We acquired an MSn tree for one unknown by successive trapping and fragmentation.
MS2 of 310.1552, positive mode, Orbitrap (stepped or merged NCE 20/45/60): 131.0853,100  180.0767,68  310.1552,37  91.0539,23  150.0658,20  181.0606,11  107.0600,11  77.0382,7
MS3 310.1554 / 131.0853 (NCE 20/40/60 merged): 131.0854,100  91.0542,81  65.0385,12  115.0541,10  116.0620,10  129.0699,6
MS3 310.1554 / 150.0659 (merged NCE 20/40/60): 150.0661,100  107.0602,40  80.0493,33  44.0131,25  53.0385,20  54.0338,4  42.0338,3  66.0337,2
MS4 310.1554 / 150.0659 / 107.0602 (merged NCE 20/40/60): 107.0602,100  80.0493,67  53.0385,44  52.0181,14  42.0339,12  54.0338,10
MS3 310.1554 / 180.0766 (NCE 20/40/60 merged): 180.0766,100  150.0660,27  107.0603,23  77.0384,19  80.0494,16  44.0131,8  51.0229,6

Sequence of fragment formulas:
C18H20N3O2+, minus C8H9N3O2 gives C10H11+
C18H20N3O2+, minus C11H12O gives C7H8N3O+, minus CHNO gives C6H7N2+
C18H20N3O2+, minus C10H10 gives C8H10N3O2+
{"adduct": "[M+H]+", "formula": "C18H19N3O2", "smiles": "O=C(NC1CCCc2ccccc21)c1cc2c(nn1)CCOC2"}
